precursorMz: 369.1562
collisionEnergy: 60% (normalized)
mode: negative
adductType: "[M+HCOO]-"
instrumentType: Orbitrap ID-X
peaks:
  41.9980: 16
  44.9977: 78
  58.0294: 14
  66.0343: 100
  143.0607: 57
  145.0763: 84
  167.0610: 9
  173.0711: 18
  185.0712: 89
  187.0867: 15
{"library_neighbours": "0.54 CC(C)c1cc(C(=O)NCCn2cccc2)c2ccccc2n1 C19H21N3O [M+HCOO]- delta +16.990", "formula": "C18H20N4O2", "fragments": "185.0712 C11H9N2O-; 145.0763 C9H9N2-; 66.0343 C4H4N-", "smiles": "CC(=O)Nc1cccc2c1ccn2CC(=O)NCCn1cccc1"}
